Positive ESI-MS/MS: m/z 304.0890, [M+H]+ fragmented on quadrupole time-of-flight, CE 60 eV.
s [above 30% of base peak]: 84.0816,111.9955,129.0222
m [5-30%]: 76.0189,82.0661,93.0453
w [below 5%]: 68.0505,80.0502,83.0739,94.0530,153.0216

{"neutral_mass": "303.0808", "precursor_ion": "C12H19ClN3O2S+", "fragments": "129.0222 C5H6ClN2+; 111.9955 C5H3ClN+; 93.0453 C5H5N2+; 84.0816 C5H10N+; 82.0661 C5H8N+", "diagnostic_ions": "84.0816 = tetrahydropyridinium (piperidine type)", "formula": "C12H18ClN3O2S", "rdbe": "5", "groups": "aniline nitrogen; sulfonamide; pyridine; piperidine; aryl chloride", "smiles": "CCS(=O)(=O)N1CCC(Nc2ccc(Cl)cn2)CC1"}
